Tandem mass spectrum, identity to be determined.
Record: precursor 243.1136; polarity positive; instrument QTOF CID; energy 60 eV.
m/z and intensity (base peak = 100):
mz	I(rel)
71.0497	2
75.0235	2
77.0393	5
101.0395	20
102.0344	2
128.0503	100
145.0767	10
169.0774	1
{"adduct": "[M+H]+", "formula": "C14H14N2O2", "smiles": "O=C(Nc1ccc2ccccc2n1)C1CCCO1", "name": "N-(quinolin-2-yl)oxolane-2-carboxamide"}
